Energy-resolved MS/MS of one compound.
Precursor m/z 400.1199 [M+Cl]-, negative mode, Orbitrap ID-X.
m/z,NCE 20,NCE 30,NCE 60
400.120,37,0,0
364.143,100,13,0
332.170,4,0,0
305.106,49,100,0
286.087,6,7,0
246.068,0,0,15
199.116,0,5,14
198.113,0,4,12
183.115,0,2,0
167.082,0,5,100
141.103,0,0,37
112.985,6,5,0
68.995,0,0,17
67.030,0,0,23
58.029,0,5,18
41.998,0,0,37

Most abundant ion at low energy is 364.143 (C18H23ClN3O3-); at high energy it is 167.082 (C8H11N2O2-).
Formula: C18H24ClN3O3
Smiles: CNC(=O)C1(NC(=O)CC(NC(C)=O)c2ccc(Cl)cc2)CCCC1
